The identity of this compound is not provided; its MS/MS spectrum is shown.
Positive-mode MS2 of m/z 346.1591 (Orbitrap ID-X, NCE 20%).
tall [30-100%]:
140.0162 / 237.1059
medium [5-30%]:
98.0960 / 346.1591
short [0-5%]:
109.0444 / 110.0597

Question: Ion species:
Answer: [M+H]+
Question: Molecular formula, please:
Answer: C18H23N3O2S
Question: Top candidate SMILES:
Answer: N1(C(=O)c2sc(C)nc2C)CCC(COc2ncccc2C)CC1
